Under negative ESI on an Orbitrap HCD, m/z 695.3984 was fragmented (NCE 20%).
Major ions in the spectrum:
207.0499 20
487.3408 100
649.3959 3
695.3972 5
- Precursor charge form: [M+HCOO]-
- Molecular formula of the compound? C36H58O10
- Label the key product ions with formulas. 487.3408 C30H47O5-, 207.0499 C7H11O7-
- Loss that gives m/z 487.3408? C7H12O7
- Based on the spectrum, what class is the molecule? Terpene glycosides
- Classify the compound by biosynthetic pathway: Terpenoids; Triterpenoids
- Groups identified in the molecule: ester; alcohol; glycoside
- What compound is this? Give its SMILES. CC1CCC2(C(=O)OC3OC(CO)C(O)C(O)C3O)CCC3(C)C(=CCC4C5(C)CC(O)C(O)C(C)(C)C5CCC43C)C2C1(C)O
- Best-documented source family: Rosaceae
